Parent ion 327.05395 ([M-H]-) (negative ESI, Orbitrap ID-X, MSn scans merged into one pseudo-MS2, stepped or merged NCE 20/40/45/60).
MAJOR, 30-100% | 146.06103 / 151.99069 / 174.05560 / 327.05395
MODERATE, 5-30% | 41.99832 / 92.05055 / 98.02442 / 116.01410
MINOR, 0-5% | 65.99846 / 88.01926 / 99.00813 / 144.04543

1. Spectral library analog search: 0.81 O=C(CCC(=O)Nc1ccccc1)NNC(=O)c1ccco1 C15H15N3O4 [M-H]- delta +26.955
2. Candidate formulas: C17H13ClN2O3 (-0.7 ppm), C10H12F4N4O2S (-1.5 ppm), C9H10FN8O3P (+4.5 ppm), C17H16Cl2F2 (+4.6 ppm), C7H13F5N4O3S (-5.0 ppm); 44 CHNOPSFCl formulas within 5 ppm
3. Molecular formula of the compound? C17H13ClN2O3
4. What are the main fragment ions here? 174.05560 C10H8NO2-; 151.99069 C7H3ClNO-; 146.06103 C9H8NO-
5. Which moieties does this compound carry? amide, imide, benzene ring, aryl chloride
6. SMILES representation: O=C(Nc1ccc(Cl)cc1)c1ccc(N2C(=O)CCC2=O)cc1
